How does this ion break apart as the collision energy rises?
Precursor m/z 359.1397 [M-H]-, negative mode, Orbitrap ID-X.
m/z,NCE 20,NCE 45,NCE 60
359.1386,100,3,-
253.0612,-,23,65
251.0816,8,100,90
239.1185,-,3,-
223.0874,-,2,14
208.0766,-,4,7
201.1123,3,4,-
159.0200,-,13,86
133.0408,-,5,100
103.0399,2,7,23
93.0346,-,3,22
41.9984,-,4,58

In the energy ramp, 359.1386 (C22H19N2O3-) starts as the base peak and 133.0408 (C7H5N2O-) ends as it.
Question: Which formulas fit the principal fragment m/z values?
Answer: 253.0612 C14H9N2O3-, 251.0816 C15H11N2O2-, 223.0874 C14H11N2O-, 159.0200 C8H3N2O2-, 133.0408 C7H5N2O-, 93.0346 C6H5O-, 41.9984 CNO-
Question: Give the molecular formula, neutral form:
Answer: C22H20N2O3
Question: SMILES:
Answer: COc1ccccc1C(=O)Nc1cccc(NC(=O)c2cccc(C)c2)c1
